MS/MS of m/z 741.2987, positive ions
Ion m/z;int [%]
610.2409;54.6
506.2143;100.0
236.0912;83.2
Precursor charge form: [M+H]+. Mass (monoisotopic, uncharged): 740.2914. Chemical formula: C37H48N4O8S2. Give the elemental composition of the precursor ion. C37H49N4O8S2+. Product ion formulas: 610.2409 C32H40N3O5S2+, 506.2143 C25H36N3O4S2+, 236.0912 C12H14NO4+. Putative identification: Odevixibat. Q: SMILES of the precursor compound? CCCCC1(CCCC)CN(c2ccccc2)c2cc(SC)c(OCC(=O)NC(C(=O)NC(CC)C(=O)O)c3ccc(O)cc3)cc2S(=O)(=O)N1. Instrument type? Orbitrap ID-X. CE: 15% (normalized).
